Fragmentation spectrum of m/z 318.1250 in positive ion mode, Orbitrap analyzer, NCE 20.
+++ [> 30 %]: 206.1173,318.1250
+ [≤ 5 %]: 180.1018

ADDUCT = [M+H]+
FORMULA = C18H20ClNO2
SMILES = CN1C(=O)CC(c2ccc(Cl)cc2)C2=C1CC(C)(C)CC2=O
